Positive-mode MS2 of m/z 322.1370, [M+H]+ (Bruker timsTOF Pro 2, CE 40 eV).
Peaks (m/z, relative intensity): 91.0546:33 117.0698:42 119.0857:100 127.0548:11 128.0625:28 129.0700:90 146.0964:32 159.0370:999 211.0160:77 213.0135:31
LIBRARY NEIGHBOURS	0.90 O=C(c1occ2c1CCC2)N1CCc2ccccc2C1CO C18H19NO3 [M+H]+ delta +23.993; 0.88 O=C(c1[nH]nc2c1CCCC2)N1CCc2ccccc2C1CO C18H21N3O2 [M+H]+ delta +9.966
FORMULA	C16H17F2N3O2
DIAGNOSTIC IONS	91.0546 = benzyl/tropylium
RDBE	9
SMILES	Cn1nc(C(=O)N2CCc3ccccc3C2CO)cc1C(F)F
